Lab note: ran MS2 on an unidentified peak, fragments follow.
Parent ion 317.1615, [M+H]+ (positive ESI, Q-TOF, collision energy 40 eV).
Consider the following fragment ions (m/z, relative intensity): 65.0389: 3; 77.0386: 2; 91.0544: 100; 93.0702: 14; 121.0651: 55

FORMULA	C16H20N4O3
GROUPS	amide, methoxy, benzene ring, pyrrolidine
SMILES	COc1ccccc1Cn1cc(C(=O)N2CCC(OC)C2)nn1
NAME	1-[(2-methoxyphenyl)methyl]-4-(3-methoxypyrrolidine-1-carbonyl)-1H-1,2,3-triazole
